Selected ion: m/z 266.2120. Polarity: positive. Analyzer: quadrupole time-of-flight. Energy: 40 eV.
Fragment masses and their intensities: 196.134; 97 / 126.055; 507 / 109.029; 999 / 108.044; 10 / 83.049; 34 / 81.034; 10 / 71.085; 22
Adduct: [M+H]+
Formula: C16H27NO2
Smiles: Cc1ccoc1C(=O)N(CC(C)(C)C)CC(C)(C)C
Name: N,N-bis(2,2-dimethylpropyl)-3-methylfuran-2-carboxamide
